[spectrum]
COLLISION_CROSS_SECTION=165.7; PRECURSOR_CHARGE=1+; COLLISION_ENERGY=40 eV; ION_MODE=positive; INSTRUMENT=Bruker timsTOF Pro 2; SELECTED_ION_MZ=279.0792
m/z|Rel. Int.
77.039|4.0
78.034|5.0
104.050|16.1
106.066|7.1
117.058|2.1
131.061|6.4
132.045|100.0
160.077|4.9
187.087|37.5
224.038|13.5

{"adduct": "[M+H]+", "formula": "C13H14N2O3S", "smiles": "C#CCNC(=O)c1ccc(N2CCCS2(=O)=O)cc1", "name": "4-(1,1-dioxo-1lambda6,2-thiazolidin-2-yl)-N-(prop-2-yn-1-yl)benzamide"}
